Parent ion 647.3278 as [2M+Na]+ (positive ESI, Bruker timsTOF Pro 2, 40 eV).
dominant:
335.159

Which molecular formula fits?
C15H24N2O5
Main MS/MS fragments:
335.159 C15H24N2NaO5+
